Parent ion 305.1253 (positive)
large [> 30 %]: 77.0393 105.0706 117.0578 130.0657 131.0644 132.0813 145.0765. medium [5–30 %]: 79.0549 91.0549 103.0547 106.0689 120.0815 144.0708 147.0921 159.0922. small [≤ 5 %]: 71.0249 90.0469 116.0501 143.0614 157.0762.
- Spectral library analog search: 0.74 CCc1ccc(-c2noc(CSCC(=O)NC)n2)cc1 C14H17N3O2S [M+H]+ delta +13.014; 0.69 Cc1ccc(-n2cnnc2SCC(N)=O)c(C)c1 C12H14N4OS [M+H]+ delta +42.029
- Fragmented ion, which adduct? [M+H]+
- Which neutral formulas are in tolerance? C9H19F3N4O2S (-0.2 ppm), C14H16N4O4 (+2.9 ppm), C13H21ClN2O4 (-3.2 ppm), C15H17FN4S (+7.3 ppm), C9H22F2N4OS2 (-7.5 ppm); 41 CHNOPSFCl formulas within 10 ppm
- Molecular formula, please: C14H16N4O4
- Major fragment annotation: 105.0706 C8H9+; 103.0547 C8H7+; 77.0393 C6H5+
- From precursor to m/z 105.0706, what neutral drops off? C6H8N4O4
- Which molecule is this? 2-{2-[2-(2,5-dimethylphenyl)-5-oxo-2,5-dihydro-1H-1,2,4-triazol-1-yl]acetamido}acetic acid
- Propose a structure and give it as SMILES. Cc1ccc(C)c(-n2cnc(=O)n2CC(=O)NCC(=O)O)c1
- Which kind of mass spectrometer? Bruker timsTOF Pro 2
- Collision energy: 60 eV
- Collision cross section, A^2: 177.1
